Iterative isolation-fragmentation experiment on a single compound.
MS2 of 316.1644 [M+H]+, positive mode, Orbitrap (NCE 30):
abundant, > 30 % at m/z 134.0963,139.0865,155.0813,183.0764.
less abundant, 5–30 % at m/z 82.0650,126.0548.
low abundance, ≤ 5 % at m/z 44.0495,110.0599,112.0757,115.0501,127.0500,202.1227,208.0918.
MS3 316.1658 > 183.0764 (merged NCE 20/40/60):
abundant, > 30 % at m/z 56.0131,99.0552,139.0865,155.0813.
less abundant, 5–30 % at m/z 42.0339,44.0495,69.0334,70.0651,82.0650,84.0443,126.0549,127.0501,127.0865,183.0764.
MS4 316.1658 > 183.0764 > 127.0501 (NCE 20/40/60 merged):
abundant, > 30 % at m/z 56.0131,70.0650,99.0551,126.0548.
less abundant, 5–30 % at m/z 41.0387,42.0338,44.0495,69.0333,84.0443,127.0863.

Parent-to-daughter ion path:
C17H22N3O3+ -(C9H11N)-> C8H11N2O3+ -(C3H4O)-> C5H7N2O2+
1. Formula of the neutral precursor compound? C17H21N3O3
2. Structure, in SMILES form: c1cccc2c1N(C(=O)CCCN1C(=O)CN(C)C1=O)C(C)C2
